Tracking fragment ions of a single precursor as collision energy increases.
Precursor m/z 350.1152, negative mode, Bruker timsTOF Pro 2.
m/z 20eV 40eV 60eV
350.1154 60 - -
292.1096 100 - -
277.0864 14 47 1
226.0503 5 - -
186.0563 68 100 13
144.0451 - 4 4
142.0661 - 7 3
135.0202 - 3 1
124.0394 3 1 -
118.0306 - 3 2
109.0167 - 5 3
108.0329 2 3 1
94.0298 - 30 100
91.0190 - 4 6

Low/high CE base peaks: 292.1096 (C17H14N3O2-) / 94.0298 (C5H4NO-).
1. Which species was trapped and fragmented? [M-H]-
2. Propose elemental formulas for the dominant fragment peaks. 292.1096 C17H14N3O2-; 186.0563 C11H8NO2-; 94.0298 C5H4NO-
3. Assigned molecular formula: C19H17N3O4
4. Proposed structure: COc1ccc(NC(=O)COc2cccc(Oc3ccccn3)c2)cn1
